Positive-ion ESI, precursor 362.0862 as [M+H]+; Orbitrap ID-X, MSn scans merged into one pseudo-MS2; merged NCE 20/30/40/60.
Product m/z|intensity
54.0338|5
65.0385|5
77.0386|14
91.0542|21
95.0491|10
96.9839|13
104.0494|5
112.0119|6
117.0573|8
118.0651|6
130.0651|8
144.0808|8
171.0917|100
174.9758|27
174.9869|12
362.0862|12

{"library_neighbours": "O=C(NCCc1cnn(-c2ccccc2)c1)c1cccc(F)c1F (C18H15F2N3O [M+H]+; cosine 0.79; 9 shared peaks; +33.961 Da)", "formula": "C18H14ClF2N3O", "fragments": "174.9758 C7H2ClF2O+; 171.0917 C11H11N2+; 112.0119 C6H2F2+; 77.0386 C6H5+; 54.0338 C3H4N+", "diagnostic_ions": "77.0386 = phenyl", "smiles": "O=C(NCCc1ccn(-c2ccccc2)n1)c1cc(F)c(F)cc1Cl"}
